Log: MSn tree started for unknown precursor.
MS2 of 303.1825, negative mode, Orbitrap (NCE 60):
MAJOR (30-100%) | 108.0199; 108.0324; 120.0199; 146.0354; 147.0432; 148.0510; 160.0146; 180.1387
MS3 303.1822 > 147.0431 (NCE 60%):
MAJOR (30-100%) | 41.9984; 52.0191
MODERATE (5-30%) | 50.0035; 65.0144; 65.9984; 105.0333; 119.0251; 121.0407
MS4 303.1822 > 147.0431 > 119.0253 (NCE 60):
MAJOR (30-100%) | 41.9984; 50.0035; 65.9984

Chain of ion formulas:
C16H23N4O2- -(C9H18NO)-> C7H5N3O- -(CH2N)-> C6H3N2O-
ADDUCT: [M-H]-
FORMULA: C16H24N4O2
SMILES: Cc1nn2cc[nH]c(=O)c2c1C(=O)N(CC(C)C)CC(C)C
